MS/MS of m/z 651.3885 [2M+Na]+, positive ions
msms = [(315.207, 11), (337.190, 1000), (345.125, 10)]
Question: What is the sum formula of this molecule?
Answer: C19H26N2O2
Question: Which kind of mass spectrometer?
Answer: Bruker timsTOF Pro 2
Question: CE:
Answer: 20 eV
Question: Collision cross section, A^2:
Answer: 242.7
